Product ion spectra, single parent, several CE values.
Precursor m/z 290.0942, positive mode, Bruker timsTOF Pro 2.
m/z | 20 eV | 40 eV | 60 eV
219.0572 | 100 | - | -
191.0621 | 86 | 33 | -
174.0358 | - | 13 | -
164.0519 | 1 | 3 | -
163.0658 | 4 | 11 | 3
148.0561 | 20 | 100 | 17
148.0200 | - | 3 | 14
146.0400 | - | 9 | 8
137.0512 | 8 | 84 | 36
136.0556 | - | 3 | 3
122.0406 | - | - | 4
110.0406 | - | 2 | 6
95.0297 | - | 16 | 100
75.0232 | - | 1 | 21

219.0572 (C11H8FN2O2+) dominates at low energy and 95.0297 (C6H4F+) at high energy.
adduct: [M+H-NH3]+
fragments: 219.0572 C11H8FN2O2+; 191.0621 C10H8FN2O+; 174.0358 C10H5FNO+; 163.0658 C9H8FN2+; 148.0200 C8H3FNO+; 137.0512 C7H6FN2+; 95.0297 C6H4F+; 75.0232 C6H3+
formula: C14H15FN4O3
name: N-(carbamoylmethyl)-3-[3-(4-fluorophenyl)-1,2,4-oxadiazol-5-yl]-N-methylpropanamide
smiles: CN(CC(N)=O)C(=O)CCc1nc(-c2ccc(F)cc2)no1
